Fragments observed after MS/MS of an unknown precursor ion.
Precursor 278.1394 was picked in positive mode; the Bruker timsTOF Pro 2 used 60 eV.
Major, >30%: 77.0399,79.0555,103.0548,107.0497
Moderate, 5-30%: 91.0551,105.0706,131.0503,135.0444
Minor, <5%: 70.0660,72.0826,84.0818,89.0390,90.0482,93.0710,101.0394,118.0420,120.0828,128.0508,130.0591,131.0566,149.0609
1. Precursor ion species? [M+H]+
2. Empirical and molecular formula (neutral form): C15H19NO4
3. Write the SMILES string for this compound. CC1(NC(=O)CCc2ccc(C(=O)O)cc2)CCOC1
